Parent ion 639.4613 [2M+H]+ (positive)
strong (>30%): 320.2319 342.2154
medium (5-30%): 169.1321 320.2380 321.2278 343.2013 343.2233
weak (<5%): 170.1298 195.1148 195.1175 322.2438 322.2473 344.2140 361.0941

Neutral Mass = 319.2260
Formula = C18H29N3O2
Smiles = O=C(NCC1CC2CCC1C2)N1CCCC(N2CCCC2=O)C1
Name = N-({bicyclo[2.2.1]heptan-2-yl}methyl)-3-(2-oxopyrrolidin-1-yl)piperidine-1-carboxamide
Instrument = Bruker timsTOF Pro 2
Collision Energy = 40 eV
Ccs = 264.6
